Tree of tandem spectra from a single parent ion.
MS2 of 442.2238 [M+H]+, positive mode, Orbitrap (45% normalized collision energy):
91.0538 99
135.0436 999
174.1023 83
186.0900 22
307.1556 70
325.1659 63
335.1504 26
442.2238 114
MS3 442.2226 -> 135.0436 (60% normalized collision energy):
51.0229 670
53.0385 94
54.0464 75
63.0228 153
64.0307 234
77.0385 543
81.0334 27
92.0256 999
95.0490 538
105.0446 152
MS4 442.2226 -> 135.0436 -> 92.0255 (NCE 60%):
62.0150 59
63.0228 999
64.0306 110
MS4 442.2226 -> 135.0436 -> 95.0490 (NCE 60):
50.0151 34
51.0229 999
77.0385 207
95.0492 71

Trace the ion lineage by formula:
C26H28N5O2+ -(C18H21N5)-> C8H7O2+ -(C2H3O)-> C6H4O+
C26H28N5O2+ -(C18H21N5)-> C8H7O2+ -(C2O)-> C6H7O+
{"formula": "C26H27N5O2", "class": "Organoheterocyclic compounds / Piperidines", "smiles": "COc1ccccc1C(=O)N1CCCC2(C1)Nc1cccnc1N=C2NCc1ccccc1"}
